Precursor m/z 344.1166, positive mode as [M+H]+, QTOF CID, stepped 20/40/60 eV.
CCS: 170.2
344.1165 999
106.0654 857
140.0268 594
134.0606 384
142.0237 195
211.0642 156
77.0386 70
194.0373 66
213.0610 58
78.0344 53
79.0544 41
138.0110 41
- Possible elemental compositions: C18H18ClN3O2 (+1.7 ppm), C13H23F2NO3S2 (+1.7 ppm), C8H19ClFN9OS (-3.7 ppm), C13H19Cl2N7 (+4.2 ppm), C15H18FNO7 (+7.6 ppm); 66 CHNOPSFCl formulas within 10 ppm
- Predicted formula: C18H18ClN3O2
- What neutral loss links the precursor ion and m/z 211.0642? C8H7NO
- Class-specific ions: 77.0386 = phenyl
- Detected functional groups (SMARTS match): amide; lactam; benzene ring; pyridine; aryl chloride
- Give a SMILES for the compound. O=C(CCc1ccncc1)NC1CCN(c2cccc(Cl)c2)C1=O
- Compound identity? N-[1-(3-chlorophenyl)-2-oxopyrrolidin-3-yl]-3-(pyridin-4-yl)propanamide
